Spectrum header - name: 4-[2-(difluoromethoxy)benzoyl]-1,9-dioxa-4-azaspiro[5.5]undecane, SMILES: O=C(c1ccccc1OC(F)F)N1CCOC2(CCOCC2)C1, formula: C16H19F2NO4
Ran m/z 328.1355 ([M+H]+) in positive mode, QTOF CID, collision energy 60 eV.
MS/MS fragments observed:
74.014|32 <C6H2+>
74.061|30 <C3H8NO+>
75.024|173
77.038|123 <C6H5+>
93.033|52 <C6H5O+>
95.030|1000 <C6H4F+>
96.081|77 <C6H10N+>
105.033|132 <C7H5O+>
112.074|40 <C6H10NO+>
121.029|180
123.025|521
124.033|43
124.042|27
168.101|28 <C9H14NO2+>
171.026|117 <C8H5F2O2+>
CCS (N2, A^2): 168.4
